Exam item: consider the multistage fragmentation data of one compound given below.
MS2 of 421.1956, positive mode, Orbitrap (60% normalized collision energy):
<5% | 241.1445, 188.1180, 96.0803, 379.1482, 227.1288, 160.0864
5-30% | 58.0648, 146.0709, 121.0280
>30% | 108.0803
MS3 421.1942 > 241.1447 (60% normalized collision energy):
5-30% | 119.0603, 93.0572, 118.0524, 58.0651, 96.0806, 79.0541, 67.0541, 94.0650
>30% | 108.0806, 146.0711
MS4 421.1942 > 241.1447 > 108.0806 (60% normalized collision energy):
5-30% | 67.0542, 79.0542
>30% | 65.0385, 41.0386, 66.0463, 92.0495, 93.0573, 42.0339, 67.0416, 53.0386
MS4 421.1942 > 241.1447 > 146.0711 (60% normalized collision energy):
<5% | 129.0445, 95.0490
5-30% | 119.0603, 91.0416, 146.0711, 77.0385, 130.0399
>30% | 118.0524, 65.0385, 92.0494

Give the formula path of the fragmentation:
C20H24F3N6O+ -(C6H7F3N2O)-> C14H17N4+ -(C7H7N3)-> C7H10N+
C20H24F3N6O+ -(C6H7F3N2O)-> C14H17N4+ -(C6H9N)-> C8H8N3+
Question: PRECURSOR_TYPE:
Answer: [M+H]+
Question: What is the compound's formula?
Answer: C20H23F3N6O
Question: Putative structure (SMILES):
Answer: CC(C)n1c(N2CC3CN(Cc4nnc(C(F)(F)F)o4)CC3C2)nc2ccccc21
